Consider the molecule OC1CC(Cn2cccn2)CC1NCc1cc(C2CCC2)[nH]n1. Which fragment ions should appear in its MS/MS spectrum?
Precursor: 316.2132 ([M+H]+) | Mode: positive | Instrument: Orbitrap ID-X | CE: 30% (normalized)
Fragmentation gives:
69.044	46
79.054	27
114.091	45
135.091	100
147.092	19
153.102	31
164.118	24
165.102	20
182.129	74
230.166	19
248.176	27
298.204	17
